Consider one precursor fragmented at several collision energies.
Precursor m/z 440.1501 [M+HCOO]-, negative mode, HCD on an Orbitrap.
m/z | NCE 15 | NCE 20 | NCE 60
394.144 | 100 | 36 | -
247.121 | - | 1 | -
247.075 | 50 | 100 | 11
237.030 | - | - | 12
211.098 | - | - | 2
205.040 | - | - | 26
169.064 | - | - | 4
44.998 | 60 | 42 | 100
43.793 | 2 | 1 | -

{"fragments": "394.144 C21H21ClN5O-; 247.075 C12H12ClN4-", "formula": "C21H22ClN5O", "smiles": "c1ccccc1C(C)NC(=O)N1CCn2c(Cc3ccccc3Cl)nnc2C1"}
